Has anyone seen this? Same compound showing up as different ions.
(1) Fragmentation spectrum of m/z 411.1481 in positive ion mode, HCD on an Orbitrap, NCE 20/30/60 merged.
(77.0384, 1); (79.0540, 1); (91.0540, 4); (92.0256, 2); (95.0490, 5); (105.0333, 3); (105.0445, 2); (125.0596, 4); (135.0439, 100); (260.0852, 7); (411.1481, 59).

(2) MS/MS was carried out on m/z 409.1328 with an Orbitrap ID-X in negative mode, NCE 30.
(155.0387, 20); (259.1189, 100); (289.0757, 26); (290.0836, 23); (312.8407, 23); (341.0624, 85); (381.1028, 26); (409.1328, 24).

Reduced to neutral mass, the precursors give 410.1408 from 411.1481 as [M+H]+; 410.1401 from 409.1328 as [M-H]-.
formula	C21H22N4O3S
fragments	from the [M-H]- precursor, 381.1028 C19H17N4O3S-; 289.0757 C13H13N4O2S-; 259.1189 C13H15N4O2-; 155.0387 C5H7N4S-
smiles	CCn1c(CNC(=O)c2ccc(OC)cc2)nnc1SCC(=O)c1ccccc1
